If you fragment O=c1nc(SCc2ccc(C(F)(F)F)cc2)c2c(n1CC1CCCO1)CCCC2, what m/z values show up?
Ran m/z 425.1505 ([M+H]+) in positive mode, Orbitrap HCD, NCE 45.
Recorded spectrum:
S, over 30%: 159.0416
M, 5 to 30%: 43.0178 67.0541 85.0646 181.0433 321.0874 341.0935 425.1515
W, up to 5%: 57.0697 71.0490 84.0568 182.0511 183.0590 196.0667 266.1088 405.1453
